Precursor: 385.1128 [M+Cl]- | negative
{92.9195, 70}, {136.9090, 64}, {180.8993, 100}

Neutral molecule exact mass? 350.1431. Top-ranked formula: C21H19FN2O2. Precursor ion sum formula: C21H19ClFN2O2-. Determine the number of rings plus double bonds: 13. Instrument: Orbitrap ID-X. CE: stepped or merged NCE 15/20/60.
